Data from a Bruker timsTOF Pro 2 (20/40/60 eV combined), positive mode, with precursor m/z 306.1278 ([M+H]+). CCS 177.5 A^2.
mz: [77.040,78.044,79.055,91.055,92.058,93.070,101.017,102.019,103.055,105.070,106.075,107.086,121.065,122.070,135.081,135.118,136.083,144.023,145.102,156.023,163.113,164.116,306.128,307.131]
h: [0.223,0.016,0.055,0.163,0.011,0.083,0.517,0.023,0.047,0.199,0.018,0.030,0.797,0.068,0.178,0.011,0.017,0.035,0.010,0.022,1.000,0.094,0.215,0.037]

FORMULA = C15H19N3O2S
SMILES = CCCOc1cc(C)ccc1CNC(=O)c1snnc1C
